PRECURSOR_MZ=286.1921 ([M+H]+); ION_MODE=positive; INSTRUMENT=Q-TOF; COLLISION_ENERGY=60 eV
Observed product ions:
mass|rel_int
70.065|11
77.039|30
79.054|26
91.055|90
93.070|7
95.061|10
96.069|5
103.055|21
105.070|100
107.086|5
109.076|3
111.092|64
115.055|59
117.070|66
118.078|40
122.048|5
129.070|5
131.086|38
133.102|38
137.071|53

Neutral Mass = 285.1841
Precursor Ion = C17H24N3O+
Fragments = 117.070 C9H9+, 105.070 C8H9+, 91.055 C7H7+
Diagnostic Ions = 91.055 = benzyl/tropylium; 77.039 = phenyl
Formula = C17H23N3O
Rdbe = 8
Groups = amide; benzene ring; pyrazole
Smiles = Cc1ccc(C)c(C(C)NC(=O)c2c(C)nn(C)c2C)c1
